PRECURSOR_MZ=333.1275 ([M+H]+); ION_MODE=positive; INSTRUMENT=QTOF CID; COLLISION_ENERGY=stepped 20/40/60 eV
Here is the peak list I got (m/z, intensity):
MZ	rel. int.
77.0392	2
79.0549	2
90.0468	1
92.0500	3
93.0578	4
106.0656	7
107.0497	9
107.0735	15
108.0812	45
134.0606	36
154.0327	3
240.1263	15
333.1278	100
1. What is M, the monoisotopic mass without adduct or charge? 332.1195
2. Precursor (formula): C17H21N2O3S+
3. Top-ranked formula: C17H20N2O3S
4. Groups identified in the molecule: amide; benzene ring; pyridine
5. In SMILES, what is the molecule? CCS(=O)(=O)c1ccc(CNC(=O)Cc2ccncc2C)cc1
